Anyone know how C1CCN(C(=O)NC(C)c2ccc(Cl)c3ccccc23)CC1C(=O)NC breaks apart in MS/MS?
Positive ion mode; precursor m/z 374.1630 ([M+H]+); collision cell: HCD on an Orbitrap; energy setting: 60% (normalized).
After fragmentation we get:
x: [58.0286, 84.0806, 110.0599, 112.0755, 141.1020, 152.0617, 153.0697, 154.0774, 169.0970, 189.0464]
rel_int: [3, 38, 3, 9, 13, 4, 34, 100, 8, 24]
label: ["C2H4NO+", "C5H10N+", "C6H8NO+", "C6H10NO+", "C7H13N2O+", "C12H8+", "C12H9+", "C12H10+", "C8H13N2O2+", "C12H10Cl+"]
